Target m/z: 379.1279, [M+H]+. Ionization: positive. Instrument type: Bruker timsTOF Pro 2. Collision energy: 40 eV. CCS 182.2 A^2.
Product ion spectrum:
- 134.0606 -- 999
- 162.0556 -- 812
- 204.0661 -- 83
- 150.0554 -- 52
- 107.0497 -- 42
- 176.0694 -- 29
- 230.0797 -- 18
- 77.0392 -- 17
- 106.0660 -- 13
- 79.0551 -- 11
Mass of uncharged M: 378.1191
Assign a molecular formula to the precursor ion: C19H18F3N2O3+
Based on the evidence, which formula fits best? C19H17F3N2O3
Count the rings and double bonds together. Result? 11
Substructures: amide; lactam; benzene ring; trifluoromethyl
Candidate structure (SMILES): O=C(CCN1C(=O)COc2ccccc21)N(CC(F)(F)F)c1ccccc1
